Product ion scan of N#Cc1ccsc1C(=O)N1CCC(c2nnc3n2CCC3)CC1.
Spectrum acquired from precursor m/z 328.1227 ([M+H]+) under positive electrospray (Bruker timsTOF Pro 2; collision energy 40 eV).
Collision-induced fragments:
- High (> 30 %): 135.9858 [C6H2NOS+]	328.1233 [C16H18N5OS+]
- Mid (5–30 %): 110.0721 [C5H8N3+]	176.1191 [C10H14N3+]	191.1296 [C10H15N4+]	219.1250 [C11H15N4O+]
- Low (≤ 5 %): 82.0657 [C5H8N+]	136.0875 [C7H10N3+]	148.0877 [C8H10N3+]	149.0948	150.1032 [C8H12N3+]	162.1032 [C9H12N3+]	164.1193 [C9H14N3+]	193.1454 [C10H17N4+]
CCS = 173.3
